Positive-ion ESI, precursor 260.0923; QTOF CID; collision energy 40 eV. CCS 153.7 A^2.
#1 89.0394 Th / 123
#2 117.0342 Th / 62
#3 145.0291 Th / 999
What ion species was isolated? [M+H]+
Calc. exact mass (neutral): 259.0845
Formulas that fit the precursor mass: C14H13NO4 (+2.2 ppm), C8H15F2NO6 (-6.6 ppm), C7H10FN7O3 (+8.1 ppm), C7H18FN3O2S2 (+9.9 ppm); 22 CHNOPSFCl formulas within 10 ppm
Best-fit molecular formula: C14H13NO4
Product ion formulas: 145.0291 C9H5O2+; 117.0342 C8H5O+; 89.0394 C7H5+
Structure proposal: O=C(O)C1CCCN1C(=O)c1coc2ccccc12
